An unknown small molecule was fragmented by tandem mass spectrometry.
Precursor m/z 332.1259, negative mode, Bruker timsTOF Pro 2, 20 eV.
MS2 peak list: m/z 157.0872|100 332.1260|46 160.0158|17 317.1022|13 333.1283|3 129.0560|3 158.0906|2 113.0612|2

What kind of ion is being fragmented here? [M-H]-
Monoisotopic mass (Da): 333.1325
Report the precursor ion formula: C16H18N3O5-
Which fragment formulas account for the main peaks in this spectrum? 317.1022 C15H15N3O5-, 160.0158 C7H2N3O2-, 157.0872 C8H13O3-
Best-fit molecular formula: C16H19N3O5
Structural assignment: CCOC(=O)C1(C(=O)Nc2cnc3onc(C)c3c2)CCOCC1
